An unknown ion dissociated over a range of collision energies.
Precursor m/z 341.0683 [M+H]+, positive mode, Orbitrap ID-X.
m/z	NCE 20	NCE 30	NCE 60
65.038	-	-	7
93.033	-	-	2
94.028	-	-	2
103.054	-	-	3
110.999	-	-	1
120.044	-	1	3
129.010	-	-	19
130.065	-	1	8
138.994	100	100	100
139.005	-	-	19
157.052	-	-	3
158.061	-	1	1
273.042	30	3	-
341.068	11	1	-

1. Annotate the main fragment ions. 273.042 C14H10ClN2O2+; 138.994 C7H4ClO+
2. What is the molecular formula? C18H13ClN2O3
3. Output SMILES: c1ccc(C(=O)N2N=C(c3ccco3)CC2c2ccco2)cc1Cl
